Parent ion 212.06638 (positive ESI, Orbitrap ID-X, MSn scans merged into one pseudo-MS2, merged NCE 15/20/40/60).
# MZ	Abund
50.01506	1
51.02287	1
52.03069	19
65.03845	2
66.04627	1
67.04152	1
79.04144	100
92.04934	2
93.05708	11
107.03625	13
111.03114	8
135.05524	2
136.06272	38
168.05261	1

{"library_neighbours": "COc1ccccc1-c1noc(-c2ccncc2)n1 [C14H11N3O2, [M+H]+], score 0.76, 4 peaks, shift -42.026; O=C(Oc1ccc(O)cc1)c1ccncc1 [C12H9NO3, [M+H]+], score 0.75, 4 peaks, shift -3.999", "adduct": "[M+H]+", "formula": "C8H9N3O4", "class": "Organoheterocyclic compounds > Pyridines and derivatives > Pyridinecarboxylic acids and derivatives", "smiles": "O=C(NCCO[N+](=O)[O-])c1cccnc1", "name": "Nicorandil"}
